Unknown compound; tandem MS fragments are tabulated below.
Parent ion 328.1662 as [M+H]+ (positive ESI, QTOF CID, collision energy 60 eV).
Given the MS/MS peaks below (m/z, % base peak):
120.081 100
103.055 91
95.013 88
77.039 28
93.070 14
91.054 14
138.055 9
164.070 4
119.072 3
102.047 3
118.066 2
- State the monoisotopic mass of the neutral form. 327.1583
- Which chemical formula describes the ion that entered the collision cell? C18H22N3O3+
- Assign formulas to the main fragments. 164.070 C9H10NO2+, 138.055 C7H8NO2+, 120.081 C8H10N+, 103.055 C8H7+, 95.013 C5H3O2+, 93.070 C7H9+, 91.054 C7H7+, 77.039 C6H5+
- m/z 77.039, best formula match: C6H5+
- For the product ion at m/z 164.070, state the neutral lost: C9H12N2O
- Anything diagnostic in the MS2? 120.081 = phenylalanine immonium; 91.054 = benzyl/tropylium; 77.039 = phenyl
- Which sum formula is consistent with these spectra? C18H21N3O3
- IHD? 10
- Groups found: amide, primary amine, benzene ring, piperazine, furan
- Suggested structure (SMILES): NC(Cc1ccccc1)C(=O)N1CCN(C(=O)c2ccco2)CC1
- Best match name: 2-amino-1-[4-(furan-2-carbonyl)piperazin-1-yl]-3-phenylpropan-1-one
